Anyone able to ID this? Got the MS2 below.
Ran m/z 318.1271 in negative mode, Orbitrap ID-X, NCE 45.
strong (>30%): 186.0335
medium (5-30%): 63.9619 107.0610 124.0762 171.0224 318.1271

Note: [M-H]- assumed; M = 318.1271 + 1.0073 = 319.1344 Da.
20 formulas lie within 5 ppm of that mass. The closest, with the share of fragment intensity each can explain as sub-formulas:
C11H22ClN7S -0.7 ppm, 79%
C14H23FNO4P -1.6 ppm, 79%
C15H23ClFNO3 -2.1 ppm, 79%
C16H21N3O2S -3.4 ppm, 100%
C14H15F2N7 -4.1 ppm, 79%
The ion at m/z 63.9619 discriminates the candidates: C16H21N3O2S gives O2S-, while C14H15F2N7 offers no subformula.
Of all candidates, C16H21N3O2S explains the product ions best (-3.4 ppm, RDBE 8).
Interpreting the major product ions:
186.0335 C6H8N3O2S-, loss of C10H12
171.0224 C6H7N2O2S-, loss of C10H13N
107.0610 C6H7N2-, loss of C10H13NO2S
63.9619 O2S-, loss of C16H20N3
Proposed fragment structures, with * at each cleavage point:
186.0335 *NS(=O)(=O)c1cnc(N)c(C)c1
171.0224 *S(=O)(=O)c1cnc(N)c(C)c1
107.0610 *c1cnc(N)c(C)c1
Confirmed: Cc1cc(S(=O)(=O)NC(C)CCc2ccccc2)cnc1N (C16H21N3O2S).
